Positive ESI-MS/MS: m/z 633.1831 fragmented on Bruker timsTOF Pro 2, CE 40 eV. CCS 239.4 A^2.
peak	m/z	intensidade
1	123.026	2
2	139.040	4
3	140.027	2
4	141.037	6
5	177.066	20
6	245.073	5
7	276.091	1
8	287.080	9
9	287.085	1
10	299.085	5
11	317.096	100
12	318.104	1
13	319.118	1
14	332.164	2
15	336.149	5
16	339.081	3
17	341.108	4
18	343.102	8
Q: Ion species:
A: [2M+H]+
Q: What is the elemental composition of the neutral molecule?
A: C16H16N2O3S
Q: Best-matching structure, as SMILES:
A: CC(=O)Nc1cccc(NC(=O)c2cc3c(s2)CCOC3)c1
